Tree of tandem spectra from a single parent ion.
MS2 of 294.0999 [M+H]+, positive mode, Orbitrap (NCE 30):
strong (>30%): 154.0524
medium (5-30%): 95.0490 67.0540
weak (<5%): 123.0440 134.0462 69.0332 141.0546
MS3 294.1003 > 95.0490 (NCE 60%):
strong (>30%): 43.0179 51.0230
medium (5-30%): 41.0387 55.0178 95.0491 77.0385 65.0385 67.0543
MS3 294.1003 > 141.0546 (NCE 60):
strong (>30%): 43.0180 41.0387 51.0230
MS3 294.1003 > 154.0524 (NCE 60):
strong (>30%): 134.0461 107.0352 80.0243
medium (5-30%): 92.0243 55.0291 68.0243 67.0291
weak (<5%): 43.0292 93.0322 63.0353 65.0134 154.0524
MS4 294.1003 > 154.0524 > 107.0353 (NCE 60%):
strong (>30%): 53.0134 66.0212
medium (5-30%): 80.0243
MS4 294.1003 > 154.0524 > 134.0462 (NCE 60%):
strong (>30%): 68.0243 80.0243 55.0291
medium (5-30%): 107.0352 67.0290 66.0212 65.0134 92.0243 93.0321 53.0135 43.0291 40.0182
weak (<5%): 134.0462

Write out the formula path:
C12H13FN5O3+ -(C6H6FN5O2)-> C6H7O+
C12H13FN5O3+ -(C5H4FN5)-> C7H9O3+
C12H13FN5O3+ -(C7H8O3)-> C5H5FN5+ -(CH2FN)-> C4H3N4+
C12H13FN5O3+ -(C7H8O3)-> C5H5FN5+ -(FH)-> C5H4N5+
Q: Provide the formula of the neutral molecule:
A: C12H12FN5O3
Q: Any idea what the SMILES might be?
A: C#CC1(CO)OC(n2cnc3c(N)nc(F)nc32)CC1O
Q: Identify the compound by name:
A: Islatravir
